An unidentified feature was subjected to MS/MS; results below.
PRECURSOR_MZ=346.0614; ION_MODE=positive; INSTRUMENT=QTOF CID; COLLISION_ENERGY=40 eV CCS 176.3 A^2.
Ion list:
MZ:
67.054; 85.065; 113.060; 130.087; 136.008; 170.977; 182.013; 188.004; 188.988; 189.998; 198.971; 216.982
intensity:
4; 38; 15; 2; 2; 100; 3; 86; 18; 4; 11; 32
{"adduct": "[M+H]+", "precursor_ion": "C15H18Cl2NO4+", "fragments": "216.982 C9H7Cl2O2+, 188.988 C8H7Cl2O+, 188.004 C8H8Cl2N+, 170.977 C8H5Cl2+, 85.065 C5H9O+", "formula": "C15H17Cl2NO4", "groups": "carboxylic acid; amide; benzene ring; aryl chloride", "smiles": "CC(NC(=O)C1CCCOC1)(C(=O)O)c1ccc(Cl)c(Cl)c1", "name": "2-(3,4-dichlorophenyl)-2-[(oxan-3-yl)formamido]propanoic acid"}
